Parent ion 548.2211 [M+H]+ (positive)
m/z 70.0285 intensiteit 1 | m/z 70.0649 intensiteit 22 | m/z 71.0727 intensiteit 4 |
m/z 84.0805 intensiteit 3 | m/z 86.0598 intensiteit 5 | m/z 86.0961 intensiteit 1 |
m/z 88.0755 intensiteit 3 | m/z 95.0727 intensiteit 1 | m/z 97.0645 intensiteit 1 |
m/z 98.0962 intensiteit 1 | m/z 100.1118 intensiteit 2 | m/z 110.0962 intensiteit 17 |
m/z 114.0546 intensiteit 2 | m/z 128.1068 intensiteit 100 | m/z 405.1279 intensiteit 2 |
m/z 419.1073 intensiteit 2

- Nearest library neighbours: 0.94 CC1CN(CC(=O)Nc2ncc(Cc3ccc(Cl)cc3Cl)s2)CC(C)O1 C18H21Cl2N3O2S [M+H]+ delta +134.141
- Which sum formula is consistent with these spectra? C30H33N3O5S
- Molecule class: Benzothiopyrans / 1-benzothiopyrans
- Structure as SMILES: C1COCCN1c1cc(=O)cc(-c2cccc3c2Sc2ccc(NC(=O)CN4CC(C)OC(C)C4)cc2C3)o1
- MS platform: Orbitrap ID-X
- CE: NCE 60
